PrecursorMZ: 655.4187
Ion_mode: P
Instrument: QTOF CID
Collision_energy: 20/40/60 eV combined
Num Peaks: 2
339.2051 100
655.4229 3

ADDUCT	[2M+Na]+
FORMULA	C19H28N2O2
PRECURSOR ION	C38H56N4NaO4+
